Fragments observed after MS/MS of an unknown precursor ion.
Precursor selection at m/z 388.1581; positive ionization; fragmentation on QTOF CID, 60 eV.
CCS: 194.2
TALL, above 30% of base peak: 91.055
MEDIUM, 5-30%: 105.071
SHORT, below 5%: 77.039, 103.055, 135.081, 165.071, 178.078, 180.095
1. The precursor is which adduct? [M+H]+
2. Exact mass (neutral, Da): 387.1504
3. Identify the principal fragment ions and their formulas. 105.071 C8H9+, 91.055 C7H7+
4. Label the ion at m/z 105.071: C8H9+
5. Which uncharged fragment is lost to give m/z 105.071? C13H17NO4S
6. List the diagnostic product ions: 91.055 = benzyl/tropylium
7. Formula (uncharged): C21H25NO4S
8. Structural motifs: amide; sulfone; benzene ring
9. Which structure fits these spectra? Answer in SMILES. Cc1cccc(C)c1OCC(=O)N(Cc1ccccc1)C1CCS(=O)(=O)C1
